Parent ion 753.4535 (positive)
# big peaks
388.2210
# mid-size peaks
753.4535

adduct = [2M+Na]+
formula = C19H31N3O4
fragments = 388.2210 C19H31N3NaO4+
instrument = Bruker timsTOF Pro 2
collision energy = 20 eV
ccs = 273.4
